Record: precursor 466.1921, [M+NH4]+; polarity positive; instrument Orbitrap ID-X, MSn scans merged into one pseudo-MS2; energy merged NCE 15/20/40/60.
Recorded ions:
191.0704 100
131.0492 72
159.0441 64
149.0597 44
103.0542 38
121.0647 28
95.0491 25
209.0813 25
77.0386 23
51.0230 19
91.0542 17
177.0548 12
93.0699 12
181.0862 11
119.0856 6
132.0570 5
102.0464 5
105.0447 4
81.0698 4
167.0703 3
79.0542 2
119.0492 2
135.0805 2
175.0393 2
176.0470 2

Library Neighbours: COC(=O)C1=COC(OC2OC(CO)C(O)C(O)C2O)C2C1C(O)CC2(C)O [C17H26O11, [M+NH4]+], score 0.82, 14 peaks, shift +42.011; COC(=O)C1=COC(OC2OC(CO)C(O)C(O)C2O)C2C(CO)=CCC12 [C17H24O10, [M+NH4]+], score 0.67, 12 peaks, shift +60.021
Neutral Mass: 448.1581
Formula: C19H28O12
Fragments: 191.0704 C11H11O3+, 159.0441 C10H7O2+, 131.0492 C9H7O+
Class: Terpene glycosides
Np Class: Terpenoids > Monoterpenoids
Groups: ester, alcohol, methoxy, glycoside
Name: 8-O-Acetyl shanzhiside methyl ester
Smiles: C12C(C(=O)OC)=COC(OC3OC(CO)C(O)C(O)C3O)C1C(C)(OC(C)=O)CC2O
Main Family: Lamiaceae
